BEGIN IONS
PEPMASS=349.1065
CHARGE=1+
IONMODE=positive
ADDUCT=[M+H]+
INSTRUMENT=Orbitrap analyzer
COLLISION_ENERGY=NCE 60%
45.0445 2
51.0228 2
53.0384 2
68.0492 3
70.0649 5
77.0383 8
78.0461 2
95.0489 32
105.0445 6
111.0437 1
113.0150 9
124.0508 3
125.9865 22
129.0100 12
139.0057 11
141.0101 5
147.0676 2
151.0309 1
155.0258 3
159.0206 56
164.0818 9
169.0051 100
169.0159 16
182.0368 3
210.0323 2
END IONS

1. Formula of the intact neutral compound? C16H17ClN4O3
2. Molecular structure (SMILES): COc1cc(C(=O)NC2CCN(c3cc(=O)[nH]cn3)C2)ccc1Cl
